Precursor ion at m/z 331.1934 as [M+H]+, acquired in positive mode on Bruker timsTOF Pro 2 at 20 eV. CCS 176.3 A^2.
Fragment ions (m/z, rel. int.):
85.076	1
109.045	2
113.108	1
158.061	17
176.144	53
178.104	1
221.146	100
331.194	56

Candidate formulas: C18H23FN4O (+1.6 ppm), C18H31FS2 (+3.0 ppm), C14H29ClF2N2O2 (-7.4 ppm); 30 CHNOPSFCl formulas within 10 ppm. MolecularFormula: C18H23FN4O. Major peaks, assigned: 221.146 C13H18FN2+. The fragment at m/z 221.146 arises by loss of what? C5H6N2O. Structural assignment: Fc1ccc(CN2CCCN(Cc3nc(C4CC4)no3)CC2)cc1.
